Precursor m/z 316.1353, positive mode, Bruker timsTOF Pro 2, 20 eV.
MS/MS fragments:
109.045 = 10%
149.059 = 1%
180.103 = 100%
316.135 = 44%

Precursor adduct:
[M+H]+
What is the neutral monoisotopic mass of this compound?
315.1271
Assigned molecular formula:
C18H18FNO3
Elemental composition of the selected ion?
C18H19FNO3+
Do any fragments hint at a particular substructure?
109.045 = fluorobenzyl
Can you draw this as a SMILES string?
CN(CC1COc2ccccc2O1)C(=O)Cc1cccc(F)c1
